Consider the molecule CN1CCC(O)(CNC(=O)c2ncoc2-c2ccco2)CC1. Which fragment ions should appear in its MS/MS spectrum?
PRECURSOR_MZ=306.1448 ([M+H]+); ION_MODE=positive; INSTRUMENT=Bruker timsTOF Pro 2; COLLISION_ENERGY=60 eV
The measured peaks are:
78.034 ... 15,
82.066 ... 4,
94.066 ... 12,
95.013 ... 14,
95.073 ... 6,
106.029 ... 100,
108.081 ... 4,
110.097 ... 10,
134.024 ... 7,
162.019 ... 18
CCS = 174.1
